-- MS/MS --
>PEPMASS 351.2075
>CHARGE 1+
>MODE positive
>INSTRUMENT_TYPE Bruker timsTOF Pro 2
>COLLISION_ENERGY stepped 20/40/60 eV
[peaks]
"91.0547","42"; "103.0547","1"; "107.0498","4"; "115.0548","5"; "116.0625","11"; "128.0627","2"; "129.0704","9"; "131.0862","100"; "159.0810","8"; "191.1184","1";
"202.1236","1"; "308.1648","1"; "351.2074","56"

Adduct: [M+H]+
Neutral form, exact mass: 350.1994
Report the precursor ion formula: C22H27N2O2+
Peak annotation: 159.0810 C11H11O+, 131.0862 C10H11+, 129.0704 C10H9+, 116.0625 C9H8+, 91.0547 C7H7+
Q: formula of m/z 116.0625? C9H8+
For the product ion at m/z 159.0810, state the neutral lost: C11H16N2O
Key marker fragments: 91.0547 = benzyl/tropylium
Chemical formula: C22H26N2O2
What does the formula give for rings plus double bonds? 11
Detected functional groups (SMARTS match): amide; phenol; tertiary amine; benzene ring; piperazine
SMILES: Cc1ccccc1C1(C(=O)N2CCN(Cc3cccc(O)c3)CC2)CC1
Putative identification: 3-({4-[1-(2-methylphenyl)cyclopropanecarbonyl]piperazin-1-yl}methyl)phenol
